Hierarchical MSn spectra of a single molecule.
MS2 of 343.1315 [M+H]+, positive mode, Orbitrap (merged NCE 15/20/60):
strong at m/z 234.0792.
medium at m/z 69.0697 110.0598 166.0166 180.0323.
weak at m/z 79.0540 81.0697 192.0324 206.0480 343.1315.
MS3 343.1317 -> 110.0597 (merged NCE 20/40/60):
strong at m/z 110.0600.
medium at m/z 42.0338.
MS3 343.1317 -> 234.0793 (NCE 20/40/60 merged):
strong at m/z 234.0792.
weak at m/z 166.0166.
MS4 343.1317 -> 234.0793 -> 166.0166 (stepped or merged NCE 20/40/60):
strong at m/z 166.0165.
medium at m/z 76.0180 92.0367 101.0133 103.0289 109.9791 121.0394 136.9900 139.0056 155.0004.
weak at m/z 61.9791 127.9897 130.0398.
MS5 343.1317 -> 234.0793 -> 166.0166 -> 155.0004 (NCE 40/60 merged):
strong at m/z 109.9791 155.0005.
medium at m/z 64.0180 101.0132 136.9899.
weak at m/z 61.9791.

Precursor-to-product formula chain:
C18H20ClN4O+ -(C12H12ClN3)-> C6H8NO+
C18H20ClN4O+ -(C6H7NO)-> C12H13ClN3+ -(C5H8)-> C7H5ClN3+
FORMULA	C18H19ClN4O
SMILES	Cc1cc(OCC2CCN(c3ncc(C#N)cc3Cl)CC2)ccn1
